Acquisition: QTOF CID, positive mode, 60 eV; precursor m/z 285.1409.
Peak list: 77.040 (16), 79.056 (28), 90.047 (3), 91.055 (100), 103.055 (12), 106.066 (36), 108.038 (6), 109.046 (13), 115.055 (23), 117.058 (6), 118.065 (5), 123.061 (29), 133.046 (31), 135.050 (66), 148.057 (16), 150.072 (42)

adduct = [M+H]+
formula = C17H17FN2O
precursor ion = C17H18FN2O+
smiles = NC(C(=O)N1CCc2c(F)cccc2C1)c1ccccc1
name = 2-amino-1-(5-fluoro-1,2,3,4-tetrahydroisoquinolin-2-yl)-2-phenylethan-1-one
